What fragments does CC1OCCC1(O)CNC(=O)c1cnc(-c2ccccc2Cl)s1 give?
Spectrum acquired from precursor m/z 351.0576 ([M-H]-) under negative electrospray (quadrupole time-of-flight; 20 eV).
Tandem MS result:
> 30 % | 156.067, 351.058
5–30 % | 193.985, 194.990
CCS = 195.3
